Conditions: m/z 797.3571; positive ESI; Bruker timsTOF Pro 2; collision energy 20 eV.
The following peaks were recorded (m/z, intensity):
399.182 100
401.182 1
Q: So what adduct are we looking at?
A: [2M+H]+
Q: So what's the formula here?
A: C24H22N4O2
Q: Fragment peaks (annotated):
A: 399.182 C24H23N4O2+
